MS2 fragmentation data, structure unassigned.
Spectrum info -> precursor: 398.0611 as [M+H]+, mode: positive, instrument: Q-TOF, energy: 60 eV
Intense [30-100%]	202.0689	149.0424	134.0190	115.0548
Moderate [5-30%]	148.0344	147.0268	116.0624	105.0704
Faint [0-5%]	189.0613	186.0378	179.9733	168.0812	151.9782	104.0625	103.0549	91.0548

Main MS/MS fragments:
202.0689 C12H12NS+
The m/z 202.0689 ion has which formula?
C12H12NS+
Which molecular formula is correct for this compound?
C17H14F3N3OS2
Contained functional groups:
amide, benzene ring, thiazole, trifluoromethyl
SMILES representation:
c1cccc(-c2nc(CCNC(=O)c3cnc(C(F)(F)F)s3)sc2C)c1
Known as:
N-[2-(5-methyl-4-phenyl-1,3-thiazol-2-yl)ethyl]-2-(trifluoromethyl)-1,3-thiazole-5-carboxamide
